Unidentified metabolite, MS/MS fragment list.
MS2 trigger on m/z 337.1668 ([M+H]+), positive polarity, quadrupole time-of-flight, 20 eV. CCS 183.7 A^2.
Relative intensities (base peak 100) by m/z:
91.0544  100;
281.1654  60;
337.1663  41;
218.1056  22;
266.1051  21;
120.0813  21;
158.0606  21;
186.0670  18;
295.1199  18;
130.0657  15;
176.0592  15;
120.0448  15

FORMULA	C19H20N4O2
SMILES	CCCOc1ccccc1NC(=O)c1cn(Cc2ccccc2)nn1
